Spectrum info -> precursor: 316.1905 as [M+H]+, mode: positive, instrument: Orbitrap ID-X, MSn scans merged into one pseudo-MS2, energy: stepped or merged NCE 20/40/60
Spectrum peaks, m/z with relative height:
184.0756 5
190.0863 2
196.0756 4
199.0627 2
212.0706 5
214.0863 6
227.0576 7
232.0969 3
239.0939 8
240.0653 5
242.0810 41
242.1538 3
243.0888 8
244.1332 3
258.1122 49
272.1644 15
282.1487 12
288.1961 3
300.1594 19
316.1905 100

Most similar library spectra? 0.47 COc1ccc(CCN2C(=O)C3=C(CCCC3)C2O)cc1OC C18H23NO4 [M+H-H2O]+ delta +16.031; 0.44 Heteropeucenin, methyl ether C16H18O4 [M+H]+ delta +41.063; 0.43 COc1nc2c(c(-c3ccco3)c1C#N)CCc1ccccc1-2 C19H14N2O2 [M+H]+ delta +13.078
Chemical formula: C19H25NO3
Please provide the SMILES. COc1cc2c(cc1OC)C1=CC(=O)C(CC(C)C)CN1CC2
